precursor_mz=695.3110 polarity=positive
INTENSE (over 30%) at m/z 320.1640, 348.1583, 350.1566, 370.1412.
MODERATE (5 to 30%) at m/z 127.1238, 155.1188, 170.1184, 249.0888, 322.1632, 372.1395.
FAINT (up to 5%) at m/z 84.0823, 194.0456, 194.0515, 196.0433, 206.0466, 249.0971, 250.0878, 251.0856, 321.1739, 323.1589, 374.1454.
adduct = [2M+H]+
formula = C17H22ClN5O
smiles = CCC1C(=O)NCCCN1Cc1nnc(-c2ccc(Cl)cc2)n1C
instrument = Bruker timsTOF Pro 2
collision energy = 20/40/60 eV combined
ccs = 257.8
